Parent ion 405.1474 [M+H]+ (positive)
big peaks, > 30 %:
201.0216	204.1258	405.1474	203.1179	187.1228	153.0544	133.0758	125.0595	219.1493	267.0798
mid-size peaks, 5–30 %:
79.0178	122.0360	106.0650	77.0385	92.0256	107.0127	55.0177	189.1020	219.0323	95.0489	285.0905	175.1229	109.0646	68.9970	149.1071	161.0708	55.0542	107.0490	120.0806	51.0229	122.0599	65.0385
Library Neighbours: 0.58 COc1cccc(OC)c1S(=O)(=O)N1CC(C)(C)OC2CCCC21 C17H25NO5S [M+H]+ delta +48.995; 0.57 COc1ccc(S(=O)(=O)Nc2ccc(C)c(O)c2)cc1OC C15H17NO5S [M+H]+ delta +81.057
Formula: C20H24N2O5S
Fragments: 204.1258 C12H16N2O+, 203.1179 C12H15N2O+, 201.0216 C8H9O4S+, 187.1228 C12H15N2+, 133.0758 C8H9N2+
Diagnostic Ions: 77.0385 = phenyl
Smiles: COc1ccc(S(=O)(=O)Nc2ccc(C)c(N3CCCCC3=O)c2)c(OC)c1
Instrument: Orbitrap ID-X, MSn scans merged into one pseudo-MS2
Collision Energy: stepped or merged NCE 20/30/40/60
